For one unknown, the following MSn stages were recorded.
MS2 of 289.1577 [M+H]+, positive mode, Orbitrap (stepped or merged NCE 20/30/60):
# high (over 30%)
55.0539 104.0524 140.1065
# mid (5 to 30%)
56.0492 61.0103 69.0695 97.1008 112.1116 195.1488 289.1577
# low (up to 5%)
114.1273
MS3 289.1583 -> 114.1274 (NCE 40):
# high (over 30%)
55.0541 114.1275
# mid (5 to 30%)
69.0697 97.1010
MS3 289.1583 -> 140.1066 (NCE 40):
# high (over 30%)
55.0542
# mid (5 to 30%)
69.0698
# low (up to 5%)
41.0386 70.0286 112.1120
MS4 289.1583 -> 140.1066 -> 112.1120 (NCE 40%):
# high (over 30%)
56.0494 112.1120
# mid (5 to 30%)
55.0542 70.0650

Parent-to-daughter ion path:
C13H25N2O3S+ -(C6H9NO3S)-> C7H16N+
C13H25N2O3S+ -(C5H11NO2S)-> C8H14NO+ -(CO)-> C7H14N+
{"formula": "C13H24N2O3S", "smiles": "CSCCC(NC(=O)N1CC(C)CC(C)C1)C(=O)O"}
